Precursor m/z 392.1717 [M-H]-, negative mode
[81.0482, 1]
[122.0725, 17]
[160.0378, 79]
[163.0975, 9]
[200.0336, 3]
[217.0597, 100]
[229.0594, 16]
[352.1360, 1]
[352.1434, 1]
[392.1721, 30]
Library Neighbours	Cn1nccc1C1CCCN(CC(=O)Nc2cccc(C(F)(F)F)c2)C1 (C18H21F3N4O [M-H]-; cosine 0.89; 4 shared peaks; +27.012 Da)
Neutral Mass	393.1776
Formula	C19H22F3N5O
Fragments	217.0597 C9H8F3N2O-; 160.0378 C7H5F3N-; 122.0725 C6H8N3-
Smiles	O=C(CN1CCCC(c2nncn2C2CC2)C1)Nc1cccc(C(F)(F)F)c1
Name	2-[3-(4-cyclopropyl-4H-1,2,4-triazol-3-yl)piperidin-1-yl]-N-[3-(trifluoromethyl)phenyl]acetamide
Instrument	Bruker timsTOF Pro 2
Collision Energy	40 eV
Ccs	187.7
